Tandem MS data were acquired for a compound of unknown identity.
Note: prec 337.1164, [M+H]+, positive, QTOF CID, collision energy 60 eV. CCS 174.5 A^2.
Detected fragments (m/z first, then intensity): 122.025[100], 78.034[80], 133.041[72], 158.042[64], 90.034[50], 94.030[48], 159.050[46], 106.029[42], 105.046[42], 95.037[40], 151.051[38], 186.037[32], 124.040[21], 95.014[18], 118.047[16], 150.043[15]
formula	C17H15F3N2O2
smiles	O=C(c1ccc(OCC(F)F)nc1)N1CCC1c1cccc(F)c1
name	2-(2,2-difluoroethoxy)-5-[2-(3-fluorophenyl)azetidine-1-carbonyl]pyridine
